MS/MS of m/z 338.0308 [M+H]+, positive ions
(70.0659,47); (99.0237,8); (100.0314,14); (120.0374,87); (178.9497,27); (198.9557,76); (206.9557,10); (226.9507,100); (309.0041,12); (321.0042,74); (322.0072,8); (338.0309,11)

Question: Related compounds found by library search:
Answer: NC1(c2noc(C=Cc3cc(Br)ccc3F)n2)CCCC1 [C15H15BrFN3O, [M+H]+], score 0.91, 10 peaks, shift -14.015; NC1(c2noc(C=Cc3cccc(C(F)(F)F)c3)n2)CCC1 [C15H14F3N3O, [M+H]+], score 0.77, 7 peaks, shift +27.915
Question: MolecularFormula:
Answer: C14H13BrFN3O
Question: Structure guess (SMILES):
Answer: c1cc(Br)cc(C=Cc2nc(C3(N)CCC3)no2)c1F
Question: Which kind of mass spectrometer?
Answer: Bruker timsTOF Pro 2
Question: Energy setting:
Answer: 20/40/60 eV combined
Question: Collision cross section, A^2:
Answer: 182.8
